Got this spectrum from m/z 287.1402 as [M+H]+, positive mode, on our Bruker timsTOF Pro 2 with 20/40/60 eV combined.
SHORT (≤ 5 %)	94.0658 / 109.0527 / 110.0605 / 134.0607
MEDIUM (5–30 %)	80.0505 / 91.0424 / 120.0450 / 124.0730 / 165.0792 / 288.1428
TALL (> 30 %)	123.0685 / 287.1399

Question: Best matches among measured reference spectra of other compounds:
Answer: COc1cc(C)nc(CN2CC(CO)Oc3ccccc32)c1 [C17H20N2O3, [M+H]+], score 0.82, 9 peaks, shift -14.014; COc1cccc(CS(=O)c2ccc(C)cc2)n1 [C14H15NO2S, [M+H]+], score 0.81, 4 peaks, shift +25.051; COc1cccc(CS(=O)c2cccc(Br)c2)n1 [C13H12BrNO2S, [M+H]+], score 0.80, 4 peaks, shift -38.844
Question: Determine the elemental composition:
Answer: C16H18N2O3
Question: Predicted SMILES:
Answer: COc1cc(CN2CC(CO)Oc3ccccc32)ccn1
